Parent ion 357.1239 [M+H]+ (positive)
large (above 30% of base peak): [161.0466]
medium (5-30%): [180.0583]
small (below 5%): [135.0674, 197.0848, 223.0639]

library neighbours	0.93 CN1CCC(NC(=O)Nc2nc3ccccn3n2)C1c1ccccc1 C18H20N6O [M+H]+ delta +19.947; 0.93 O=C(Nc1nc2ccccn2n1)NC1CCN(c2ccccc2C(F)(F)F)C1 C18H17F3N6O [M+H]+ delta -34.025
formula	C17H17ClN6O
smiles	O=C(Nc1nc2ccccn2n1)NC1CCN(c2cccc(Cl)c2)C1
name	3-[1-(3-chlorophenyl)pyrrolidin-3-yl]-1-{[1,2,4]triazolo[1,5-a]pyridin-2-yl}urea
instrument	Bruker timsTOF Pro 2
collision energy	40 eV
ccs	187.6
